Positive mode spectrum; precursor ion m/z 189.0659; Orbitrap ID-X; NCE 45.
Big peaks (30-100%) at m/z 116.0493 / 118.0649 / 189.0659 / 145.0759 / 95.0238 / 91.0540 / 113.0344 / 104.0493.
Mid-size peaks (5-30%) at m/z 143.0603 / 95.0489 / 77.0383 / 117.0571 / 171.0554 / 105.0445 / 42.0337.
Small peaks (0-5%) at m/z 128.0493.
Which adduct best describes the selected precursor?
[M+H]+
Exact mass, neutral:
188.0586
From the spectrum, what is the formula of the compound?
C10H8N2O2
Q: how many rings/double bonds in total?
8
Write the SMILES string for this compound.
O=C(O)c1cncn1-c1ccccc1
